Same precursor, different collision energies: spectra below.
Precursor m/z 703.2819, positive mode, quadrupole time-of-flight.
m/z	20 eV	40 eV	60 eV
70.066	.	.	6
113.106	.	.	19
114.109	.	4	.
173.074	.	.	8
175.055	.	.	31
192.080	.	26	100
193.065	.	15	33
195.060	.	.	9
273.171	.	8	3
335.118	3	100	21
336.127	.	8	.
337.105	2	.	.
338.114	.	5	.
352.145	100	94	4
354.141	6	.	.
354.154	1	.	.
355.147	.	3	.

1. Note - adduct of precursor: [2M+H]+
2. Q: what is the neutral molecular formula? C15H21N5O3S
3. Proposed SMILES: N#Cc1cccc(NC(=O)CCN2CCC(NS(N)(=O)=O)CC2)c1
4. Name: N-(3-cyanophenyl)-3-[4-(sulfamoylamino)piperidin-1-yl]propanamide
